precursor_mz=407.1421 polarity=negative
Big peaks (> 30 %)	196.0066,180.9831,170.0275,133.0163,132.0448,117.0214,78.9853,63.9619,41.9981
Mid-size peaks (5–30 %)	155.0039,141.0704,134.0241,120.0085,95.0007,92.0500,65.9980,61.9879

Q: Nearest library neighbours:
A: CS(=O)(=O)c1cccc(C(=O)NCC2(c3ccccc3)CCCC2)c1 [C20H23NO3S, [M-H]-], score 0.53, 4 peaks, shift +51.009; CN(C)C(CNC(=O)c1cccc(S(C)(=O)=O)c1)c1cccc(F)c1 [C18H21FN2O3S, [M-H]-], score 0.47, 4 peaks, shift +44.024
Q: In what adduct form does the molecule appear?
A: [M-H]-
Q: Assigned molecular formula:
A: C23H24N2O3S
Q: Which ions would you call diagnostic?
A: 41.9981 = cyanate
Q: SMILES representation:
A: CS(=O)(=O)c1cccc(NC(=O)N2CCC(c3cccc4ccccc34)CC2)c1
Q: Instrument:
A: Orbitrap ID-X
Q: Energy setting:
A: NCE 60%
